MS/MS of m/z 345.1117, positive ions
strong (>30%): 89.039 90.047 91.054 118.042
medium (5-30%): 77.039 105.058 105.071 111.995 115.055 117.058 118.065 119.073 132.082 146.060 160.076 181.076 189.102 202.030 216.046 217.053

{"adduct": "[M+H]+", "formula": "C17H17ClN4O2", "fragments": "217.053 C12H10ClN2+, 189.102 C11H13N2O+, 91.054 C7H7+, 90.047 C7H6+, 89.039 C7H5+", "smiles": "O=C1CN(C(=O)c2ccc(CNc3ncccc3Cl)cc2)CCN1", "instrument": "Bruker timsTOF Pro 2", "collision_energy": "60 eV", "ccs": "175.8"}
